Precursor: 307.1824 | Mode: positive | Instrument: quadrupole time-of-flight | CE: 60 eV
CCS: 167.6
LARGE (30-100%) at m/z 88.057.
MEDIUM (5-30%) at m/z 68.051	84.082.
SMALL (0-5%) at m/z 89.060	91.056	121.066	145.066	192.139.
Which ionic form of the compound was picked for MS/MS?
[M+H]+
What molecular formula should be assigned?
C17H23FN2O2
Elucidated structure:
COc1cccc(C2CCN(C(=O)C3CC(F)CN3)CC2)c1
